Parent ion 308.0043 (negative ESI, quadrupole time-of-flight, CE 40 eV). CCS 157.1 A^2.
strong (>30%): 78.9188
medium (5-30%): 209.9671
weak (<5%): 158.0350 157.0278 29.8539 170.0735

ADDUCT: [M-H]-
NEUTRAL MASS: 309.0113
FORMULA: C12H12BrN3O2
FRAGMENTS: 209.9671 C7H5BrN3-; 78.9188 Br-
DIAGNOSTIC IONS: 78.9188 = bromide
SMILES: O=C(Nc1ncc2[nH]ccc2c1Br)C1CCCO1
NAME: N-{4-bromo-1H-pyrrolo[2,3-c]pyridin-5-yl}oxolane-2-carboxamide
